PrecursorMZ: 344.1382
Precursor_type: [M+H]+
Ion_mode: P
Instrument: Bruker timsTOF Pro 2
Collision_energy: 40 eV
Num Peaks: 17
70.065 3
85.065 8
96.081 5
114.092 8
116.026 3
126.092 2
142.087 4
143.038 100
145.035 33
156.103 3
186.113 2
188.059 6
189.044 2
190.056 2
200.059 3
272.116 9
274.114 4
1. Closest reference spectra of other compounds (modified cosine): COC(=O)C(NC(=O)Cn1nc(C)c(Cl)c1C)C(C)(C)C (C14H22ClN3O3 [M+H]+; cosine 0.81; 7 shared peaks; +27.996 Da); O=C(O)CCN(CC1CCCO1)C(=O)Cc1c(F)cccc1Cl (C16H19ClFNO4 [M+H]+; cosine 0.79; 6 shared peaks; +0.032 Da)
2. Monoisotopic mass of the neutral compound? 343.1299
3. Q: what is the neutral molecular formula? C15H22ClN3O4
4. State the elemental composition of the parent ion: C15H23ClN3O4+
5. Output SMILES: Cc1nn(CC(=O)N(CCC(=O)O)CC2CCCO2)c(C)c1Cl
